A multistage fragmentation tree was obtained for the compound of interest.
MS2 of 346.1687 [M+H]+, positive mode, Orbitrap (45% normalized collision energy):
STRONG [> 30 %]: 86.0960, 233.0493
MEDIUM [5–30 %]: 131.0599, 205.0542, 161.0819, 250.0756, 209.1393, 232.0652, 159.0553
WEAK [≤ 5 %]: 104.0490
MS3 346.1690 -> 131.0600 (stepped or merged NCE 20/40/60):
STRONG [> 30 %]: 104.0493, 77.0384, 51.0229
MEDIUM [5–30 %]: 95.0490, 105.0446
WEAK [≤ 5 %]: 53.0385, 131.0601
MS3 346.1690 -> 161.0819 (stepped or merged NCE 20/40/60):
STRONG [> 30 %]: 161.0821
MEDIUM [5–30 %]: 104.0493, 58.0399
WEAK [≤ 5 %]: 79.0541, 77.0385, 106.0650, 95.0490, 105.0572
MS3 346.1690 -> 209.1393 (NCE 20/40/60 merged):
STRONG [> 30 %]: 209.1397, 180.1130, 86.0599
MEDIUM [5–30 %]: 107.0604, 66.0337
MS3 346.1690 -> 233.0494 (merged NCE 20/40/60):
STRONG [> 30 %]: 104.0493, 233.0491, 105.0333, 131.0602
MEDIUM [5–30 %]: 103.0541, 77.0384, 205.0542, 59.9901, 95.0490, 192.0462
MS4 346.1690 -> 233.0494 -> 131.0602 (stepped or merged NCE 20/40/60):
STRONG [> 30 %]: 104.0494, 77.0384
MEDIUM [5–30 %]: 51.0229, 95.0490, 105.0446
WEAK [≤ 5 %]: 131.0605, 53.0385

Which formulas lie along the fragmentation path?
C17H24N5OS+ -(C9H15NOS)-> C8H9N4+
C17H24N5OS+ -(C7H15N)-> C10H9N4OS+
FORMULA: C17H23N5OS
SMILES: CC1CCCCC1NC(=O)CSc1nnc(-c2ccccc2)n1N
